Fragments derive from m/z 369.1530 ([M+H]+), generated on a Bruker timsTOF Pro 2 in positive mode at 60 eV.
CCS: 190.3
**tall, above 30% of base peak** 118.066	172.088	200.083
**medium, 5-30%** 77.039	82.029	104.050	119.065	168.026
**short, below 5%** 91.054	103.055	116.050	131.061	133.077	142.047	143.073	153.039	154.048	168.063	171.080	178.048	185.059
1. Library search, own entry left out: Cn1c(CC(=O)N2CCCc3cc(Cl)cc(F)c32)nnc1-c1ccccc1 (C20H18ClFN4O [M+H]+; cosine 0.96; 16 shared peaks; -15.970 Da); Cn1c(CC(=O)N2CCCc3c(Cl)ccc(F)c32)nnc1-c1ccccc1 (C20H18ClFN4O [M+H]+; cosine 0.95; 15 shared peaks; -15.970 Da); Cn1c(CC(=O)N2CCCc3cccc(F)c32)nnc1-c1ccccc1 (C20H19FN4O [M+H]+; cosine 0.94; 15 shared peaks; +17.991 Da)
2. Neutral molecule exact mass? 368.1449
3. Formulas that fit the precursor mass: C20H18F2N4O (+2.3 ppm), C19H28O3S2 (-6.1 ppm), C14H22F6O4 (+9.5 ppm); 91 CHNOPSFCl formulas within 10 ppm
4. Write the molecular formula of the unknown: C20H18F2N4O
5. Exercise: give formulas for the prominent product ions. 200.083 C11H10N3O+, 168.026 C8H4F2NO+, 82.029 C4H4NO+, 77.039 C6H5+
6. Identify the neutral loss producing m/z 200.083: C9H9F2N
7. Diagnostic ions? 77.039 = phenyl
8. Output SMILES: Cn1c(CC(=O)N2CCCc3cc(F)c(F)cc32)nnc1-c1ccccc1
